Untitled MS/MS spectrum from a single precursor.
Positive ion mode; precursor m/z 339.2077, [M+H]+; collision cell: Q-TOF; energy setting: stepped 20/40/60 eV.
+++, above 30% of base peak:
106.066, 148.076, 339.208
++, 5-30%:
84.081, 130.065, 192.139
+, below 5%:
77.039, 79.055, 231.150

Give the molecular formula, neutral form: C21H26N2O2. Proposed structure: CC(=O)Nc1ccccc1CN1CCC(Oc2ccc(C)cc2)CC1.
